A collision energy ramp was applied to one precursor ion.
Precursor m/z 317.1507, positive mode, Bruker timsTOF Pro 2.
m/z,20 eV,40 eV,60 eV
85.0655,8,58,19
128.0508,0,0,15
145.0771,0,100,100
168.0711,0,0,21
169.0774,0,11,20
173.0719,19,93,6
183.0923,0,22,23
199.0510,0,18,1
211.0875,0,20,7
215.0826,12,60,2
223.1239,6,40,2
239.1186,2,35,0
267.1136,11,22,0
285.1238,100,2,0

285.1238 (C16H17N2O3+) dominates at low energy and 145.0771 (C9H9N2+) at high energy.
1. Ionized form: [M+H]+
2. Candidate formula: C17H20N2O4
3. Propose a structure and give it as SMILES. COC(=O)c1c(NC(=O)C2CCCCO2)c2ccccc2n1C
